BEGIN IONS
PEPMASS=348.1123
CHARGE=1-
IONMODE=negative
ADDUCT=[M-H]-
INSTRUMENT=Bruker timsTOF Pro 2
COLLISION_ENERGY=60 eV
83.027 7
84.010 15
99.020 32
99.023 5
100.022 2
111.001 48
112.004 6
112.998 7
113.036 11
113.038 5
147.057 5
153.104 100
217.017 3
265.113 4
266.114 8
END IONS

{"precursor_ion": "C17H19ClN3O3-", "formula": "C17H20ClN3O3", "groups": "amide; imide; urea; benzene ring; aryl chloride", "smiles": "O=C(CN1C(=O)CNC1=O)NC1(c2ccc(Cl)cc2)CCCCC1"}
